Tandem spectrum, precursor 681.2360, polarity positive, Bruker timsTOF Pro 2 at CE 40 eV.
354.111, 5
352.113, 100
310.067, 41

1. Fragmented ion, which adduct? [2M+Na]+
2. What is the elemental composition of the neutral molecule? C14H23N3O2S2
3. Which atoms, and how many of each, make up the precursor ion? C28H46N6NaO4S4+
